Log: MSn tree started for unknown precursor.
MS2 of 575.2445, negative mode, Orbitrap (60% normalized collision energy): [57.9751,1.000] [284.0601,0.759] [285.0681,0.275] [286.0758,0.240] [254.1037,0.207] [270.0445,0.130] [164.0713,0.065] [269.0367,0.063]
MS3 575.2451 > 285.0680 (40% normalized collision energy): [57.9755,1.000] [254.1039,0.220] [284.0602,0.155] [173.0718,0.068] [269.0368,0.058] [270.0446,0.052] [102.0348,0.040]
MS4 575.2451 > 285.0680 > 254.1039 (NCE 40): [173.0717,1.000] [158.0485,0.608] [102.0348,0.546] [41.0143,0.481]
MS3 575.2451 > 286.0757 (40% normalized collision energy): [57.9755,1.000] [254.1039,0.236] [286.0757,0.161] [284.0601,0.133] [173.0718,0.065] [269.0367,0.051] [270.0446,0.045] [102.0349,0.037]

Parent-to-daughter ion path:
C30H35N6O4S- -(C17H23NO3)-> C13H12N5OS-
{"adduct": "[M-H]-", "formula": "C30H36N6O4S", "smiles": "CCOC(=O)c1cccc(NC(=O)CCCCCCCSc2nnc(Cc3nn(C)c(=O)c4ccccc34)n2C)c1", "name": "IL-15-IN-1"}
